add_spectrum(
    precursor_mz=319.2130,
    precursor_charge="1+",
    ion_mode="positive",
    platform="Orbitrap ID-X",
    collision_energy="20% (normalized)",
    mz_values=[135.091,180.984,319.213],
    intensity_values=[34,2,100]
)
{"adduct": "[M+H]+", "formula": "C17H26N4O2", "fragments": "135.091 C8H11N2+", "smiles": "Cn1nc2c(c1CN1CCOC(C(=O)N3CCCC3)C1)CCC2"}
